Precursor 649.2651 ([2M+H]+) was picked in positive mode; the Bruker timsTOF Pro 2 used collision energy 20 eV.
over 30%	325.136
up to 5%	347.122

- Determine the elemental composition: C16H18F2N2O3
- Note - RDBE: 8
